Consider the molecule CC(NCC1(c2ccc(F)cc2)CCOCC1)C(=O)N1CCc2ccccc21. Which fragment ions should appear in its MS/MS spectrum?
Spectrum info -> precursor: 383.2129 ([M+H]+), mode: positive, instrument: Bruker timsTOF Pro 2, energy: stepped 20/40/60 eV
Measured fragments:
236.145, 100; 109.045, 52; 383.213, 37; 147.061, 21; 191.094, 10; 175.092, 8
